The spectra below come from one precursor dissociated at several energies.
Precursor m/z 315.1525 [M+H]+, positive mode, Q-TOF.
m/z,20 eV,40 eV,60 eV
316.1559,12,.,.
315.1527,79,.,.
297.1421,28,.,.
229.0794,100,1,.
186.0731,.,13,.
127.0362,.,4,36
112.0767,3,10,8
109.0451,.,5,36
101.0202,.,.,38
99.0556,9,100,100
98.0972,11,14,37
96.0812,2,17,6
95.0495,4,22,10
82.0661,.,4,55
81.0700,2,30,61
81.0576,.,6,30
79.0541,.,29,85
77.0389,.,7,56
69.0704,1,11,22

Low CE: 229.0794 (C10H11F2N2O2+) most intense. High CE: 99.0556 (C4H7N2O+) most intense.
Fragments: 297.1421 C15H19F2N2O2+; 229.0794 C10H11F2N2O2+; 127.0362 C7H5F2+; 112.0767 C6H10NO+; 109.0451 C7H6F+; 101.0202 C5H3F2+; 99.0556 C4H7N2O+; 98.0972 C6H12N+
Formula: C15H20F2N2O3
Smiles: CC(C)(O)C1CN(C(=O)NCCOc2ccc(F)cc2F)C1
